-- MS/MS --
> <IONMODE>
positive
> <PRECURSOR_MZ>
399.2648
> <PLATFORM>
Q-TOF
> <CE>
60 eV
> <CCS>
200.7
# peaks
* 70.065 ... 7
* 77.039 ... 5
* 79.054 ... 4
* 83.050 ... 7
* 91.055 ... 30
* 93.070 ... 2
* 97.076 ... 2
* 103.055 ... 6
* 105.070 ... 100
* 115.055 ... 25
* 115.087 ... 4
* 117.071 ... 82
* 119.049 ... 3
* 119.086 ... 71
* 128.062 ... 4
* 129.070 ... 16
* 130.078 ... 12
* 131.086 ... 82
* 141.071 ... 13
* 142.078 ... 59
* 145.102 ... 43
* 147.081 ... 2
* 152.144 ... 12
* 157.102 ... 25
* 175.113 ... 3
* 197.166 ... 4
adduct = [M+H]+
formula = C24H34N2O3
smiles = Cc1ccccc1C1(C(=O)NC2CCCN(C3CCCCC3)C2=O)CCOCC1
